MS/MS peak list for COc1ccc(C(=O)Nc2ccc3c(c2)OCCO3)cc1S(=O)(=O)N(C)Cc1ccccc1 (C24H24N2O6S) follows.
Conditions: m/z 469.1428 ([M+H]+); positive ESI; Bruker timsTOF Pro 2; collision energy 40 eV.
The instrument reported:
91.0543:100[C7H7+] 135.0445:5[C8H7O2+] 151.0397:4 190.0505:5 199.0067:13[C8H7O4S+] 225.0915:3 228.0331:62[C9H10NO4S+] 230.0304:4 283.0835:5 284.0902:3[C16H14NO4+] 318.0791:25[C16H16NO4S+] 320.0792:2 378.0879:6[C17H18N2O6S+]
